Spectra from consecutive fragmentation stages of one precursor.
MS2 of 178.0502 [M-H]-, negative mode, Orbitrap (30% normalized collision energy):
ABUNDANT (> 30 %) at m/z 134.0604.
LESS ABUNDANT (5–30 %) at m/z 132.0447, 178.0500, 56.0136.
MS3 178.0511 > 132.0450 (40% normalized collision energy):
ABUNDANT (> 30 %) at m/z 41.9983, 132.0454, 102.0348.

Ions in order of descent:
C9H8NO3- -(CH2O2)-> C8H6NO-
formula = C9H9NO3
smiles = O=C(O)CNC(=O)c1ccccc1
name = Hippuric acid
reported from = Homo sapiens
